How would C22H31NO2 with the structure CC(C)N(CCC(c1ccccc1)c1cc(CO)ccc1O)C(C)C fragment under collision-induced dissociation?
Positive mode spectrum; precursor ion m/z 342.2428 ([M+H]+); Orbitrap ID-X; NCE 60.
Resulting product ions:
high: 91.0539, 105.0696, 133.0646, 167.0854, 195.0803
mid: 107.0489, 145.0646, 223.1117
